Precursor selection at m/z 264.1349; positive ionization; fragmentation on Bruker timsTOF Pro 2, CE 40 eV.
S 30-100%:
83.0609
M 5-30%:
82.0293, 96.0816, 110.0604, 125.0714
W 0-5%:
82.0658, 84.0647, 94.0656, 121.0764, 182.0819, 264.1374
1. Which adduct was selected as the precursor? [M+H]+
2. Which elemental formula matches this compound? C13H17N3O3
3. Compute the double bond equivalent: 7
4. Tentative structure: Cn1cncc1C1C(C(=O)O)CCC(=O)N1C1CC1
5. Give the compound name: rac-(2R,3R)-1-cyclopropyl-2-(1-methyl-1H-imidazol-5-yl)-6-oxopiperidine-3-carboxylic acid
